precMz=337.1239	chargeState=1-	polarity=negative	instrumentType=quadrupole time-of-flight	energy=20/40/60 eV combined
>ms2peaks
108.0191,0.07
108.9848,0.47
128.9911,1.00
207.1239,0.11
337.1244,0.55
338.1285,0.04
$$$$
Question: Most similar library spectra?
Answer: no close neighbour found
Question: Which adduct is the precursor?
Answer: [M-H]-
Question: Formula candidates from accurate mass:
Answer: C16H20ClFN4O (+0.6 ppm), C11H20ClF5N4 (+4.5 ppm), C10H22ClF3N4O3 (-6.1 ppm), C21H22O2S (-8.5 ppm); 67 CHNOPSFCl formulas within 10 ppm
Question: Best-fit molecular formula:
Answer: C16H20ClFN4O
Question: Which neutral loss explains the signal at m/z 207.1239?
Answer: C6H4ClF
Question: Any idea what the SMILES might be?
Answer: CCN(CC)CCn1cc(NC(=O)c2ccc(Cl)cc2F)cn1
